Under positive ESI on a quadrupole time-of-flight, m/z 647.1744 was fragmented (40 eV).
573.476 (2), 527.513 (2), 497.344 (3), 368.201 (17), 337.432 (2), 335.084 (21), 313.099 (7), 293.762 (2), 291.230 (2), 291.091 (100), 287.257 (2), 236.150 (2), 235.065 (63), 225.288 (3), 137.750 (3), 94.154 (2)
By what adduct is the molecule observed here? [2M+Na]+. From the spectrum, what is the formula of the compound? C14H14F2N2O4. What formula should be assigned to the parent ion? C28H28F4N4NaO8+. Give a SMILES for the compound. CC(C(=O)O)C(=O)NC1CC(=O)N(c2c(F)cccc2F)C1.
